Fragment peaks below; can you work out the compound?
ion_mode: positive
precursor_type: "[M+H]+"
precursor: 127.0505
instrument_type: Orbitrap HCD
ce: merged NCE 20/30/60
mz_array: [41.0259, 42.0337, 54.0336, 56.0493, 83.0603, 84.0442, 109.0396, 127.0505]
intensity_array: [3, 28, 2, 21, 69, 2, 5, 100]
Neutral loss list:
H2O (water) to 109.0396; CO2 (carbon dioxide) to 83.0603
Neutral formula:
C5H6N2O2
Detected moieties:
carboxylic acid, pyrazole
2D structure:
OC(=O)c1cn[nH]c1C
